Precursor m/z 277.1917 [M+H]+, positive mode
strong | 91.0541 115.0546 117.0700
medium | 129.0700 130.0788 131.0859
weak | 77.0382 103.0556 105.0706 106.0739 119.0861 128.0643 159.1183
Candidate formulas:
C13H25FN2O3 (-1.8 ppm), C16H24N2O2 (+2.3 ppm), C14H29O3P (-3.6 ppm), C9H21FN8O (+7.9 ppm); 8 CHNOPSFCl formulas within 10 ppm
Best-fit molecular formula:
C16H24N2O2
Label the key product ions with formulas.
117.0700 C9H9+; 115.0546 C9H7+; 91.0541 C7H7+
Substructure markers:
91.0541 = benzyl/tropylium
RDB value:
6
Exam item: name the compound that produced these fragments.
3-amino-2-methoxy-N-[1-(5,6,7,8-tetrahydronaphthalen-2-yl)ethyl]propanamide
Structural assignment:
COC(CN)C(=O)NC(C)c1ccc2c(c1)CCCC2
Instrument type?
Bruker timsTOF Pro 2
Which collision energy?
60 eV
CCS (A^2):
177.0
